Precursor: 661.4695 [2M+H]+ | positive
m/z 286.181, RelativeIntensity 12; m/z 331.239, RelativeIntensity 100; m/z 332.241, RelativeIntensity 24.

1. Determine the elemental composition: C20H30N2O2
2. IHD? 7
3. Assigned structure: C(=O)(Cc1ccc(O)cc1)N1CCC2(CCC(N(C)C)CC2)CC1
4. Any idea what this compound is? 1-[9-(dimethylamino)-3-azaspiro[5.5]undecan-3-yl]-2-(4-hydroxyphenyl)ethan-1-one
5. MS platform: Bruker timsTOF Pro 2
6. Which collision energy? stepped 20/40/60 eV
7. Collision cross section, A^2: 250.4
